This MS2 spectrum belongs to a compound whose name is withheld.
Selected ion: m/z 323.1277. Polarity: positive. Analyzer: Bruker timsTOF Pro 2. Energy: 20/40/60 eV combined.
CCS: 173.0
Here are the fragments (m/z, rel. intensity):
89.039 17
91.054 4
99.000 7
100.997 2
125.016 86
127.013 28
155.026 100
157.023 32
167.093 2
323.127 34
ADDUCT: [M+H]+
NEUTRAL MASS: 322.1197
PRECURSOR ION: C15H20ClN4O2+
FRAGMENTS: 155.026 C8H8ClO+; 125.016 C7H6Cl+; 89.039 C7H5+
DIAGNOSTIC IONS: 125.016 = chlorobenzyl, 91.054 = benzyl/tropylium
FORMULA: C15H19ClN4O2
RDBE: 8
GROUPS: methoxy; tertiary amine; benzene ring; pyrrolidine; aryl chloride
SMILES: COc1cc(Cl)ccc1CN1CC(OC)C(c2c[nH]nn2)C1
